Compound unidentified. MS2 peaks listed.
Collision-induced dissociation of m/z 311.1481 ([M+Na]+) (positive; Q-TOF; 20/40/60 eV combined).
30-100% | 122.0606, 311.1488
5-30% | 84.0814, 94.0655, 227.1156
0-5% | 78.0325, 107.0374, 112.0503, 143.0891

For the [M+Na]+ case the neutral comes to 311.1481 - 22.9892 = 288.1589 Da.
Within 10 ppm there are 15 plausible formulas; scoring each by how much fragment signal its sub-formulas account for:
C15H20N4O2 +0.9 ppm, 100%
C8H20N10S -1.5 ppm, 100%
C10H23F3N4S -2.3 ppm, 92%
C10H21ClN8 +3.8 ppm, 100%
C8H17FN10O +6.2 ppm, 100%
Tie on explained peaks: C15H20N4O2 vs C8H20N10S. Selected C15H20N4O2 at +0.9 ppm, RDBE 8.
Consistent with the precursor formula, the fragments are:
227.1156 C12H16N2NaO+, loss of C3H4N2O
122.0606 C7H8NO+, loss of C8H12N3NaO
94.0655 C6H8N+, loss of C9H12N3NaO2
84.0814 C5H10N+, loss of C10H10N3NaO2
Substructure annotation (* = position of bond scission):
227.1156 *C(C)(NC(=O)c1cc[nH]c1CC)C1CC1
122.0606 *C(=O)c1cc[nH]c1CC
94.0655 *c1cc[nH]c1CC
84.0814 *NC(*)(C)C1CC1
Annotated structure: N-[1-cyclopropyl-1-(5-methyl-1,2,4-oxadiazol-3-yl)ethyl]-2-ethyl-1H-pyrrole-3-carboxamide (C15H20N4O2), CCc1[nH]ccc1C(=O)NC(C)(c1noc(C)n1)C1CC1
